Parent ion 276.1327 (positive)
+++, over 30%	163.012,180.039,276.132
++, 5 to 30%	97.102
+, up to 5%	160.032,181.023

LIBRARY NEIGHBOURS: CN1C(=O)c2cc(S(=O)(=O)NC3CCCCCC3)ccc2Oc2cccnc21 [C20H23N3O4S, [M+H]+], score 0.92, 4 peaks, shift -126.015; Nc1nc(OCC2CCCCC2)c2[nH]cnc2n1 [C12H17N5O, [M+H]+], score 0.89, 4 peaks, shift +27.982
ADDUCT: [M+H]+
NEUTRAL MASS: 275.1245
CANDIDATE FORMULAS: C8H18N7O2P (-1.9 ppm), C10H21F3NO2P (-2.8 ppm), C12H16F3N3O (+3.2 ppm), C9H17N5O5 (+8.9 ppm), C11H18FN3O4 (-9.9 ppm); 17 CHNOPSFCl formulas within 10 ppm
FORMULA: C12H16F3N3O
PRECURSOR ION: C12H17F3N3O+
FRAGMENTS: 180.039 C5H5F3N3O+, 163.012 C5H2F3N2O+, 97.102 C7H13+
SMILES: C1CC(C)(C)CC1NC(=O)c1nc[nH]c1C(F)(F)F
INSTRUMENT: Bruker timsTOF Pro 2
COLLISION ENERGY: 20 eV
CCS: 157.9
